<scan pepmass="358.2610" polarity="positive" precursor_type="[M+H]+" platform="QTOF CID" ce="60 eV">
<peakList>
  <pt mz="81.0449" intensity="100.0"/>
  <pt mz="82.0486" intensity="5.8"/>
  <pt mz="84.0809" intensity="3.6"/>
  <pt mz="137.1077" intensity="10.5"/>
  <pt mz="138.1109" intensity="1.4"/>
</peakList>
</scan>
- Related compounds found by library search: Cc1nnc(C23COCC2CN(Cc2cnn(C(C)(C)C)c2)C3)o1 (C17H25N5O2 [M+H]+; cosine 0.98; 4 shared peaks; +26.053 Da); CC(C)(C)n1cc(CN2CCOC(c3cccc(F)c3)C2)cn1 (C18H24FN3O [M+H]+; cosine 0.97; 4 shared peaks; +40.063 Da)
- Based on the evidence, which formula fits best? C20H31N5O
- Which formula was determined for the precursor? C20H32N5O+
- Major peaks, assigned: 137.1077 C8H13N2+, 84.0809 C5H10N+, 81.0449 C4H5N2+
- Any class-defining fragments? 84.0809 = tetrahydropyridinium (piperidine type)
- Write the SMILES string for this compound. CNC(=O)c1ccc(C2CCCCN2Cc2cnn(CC(C)C)c2)n1C
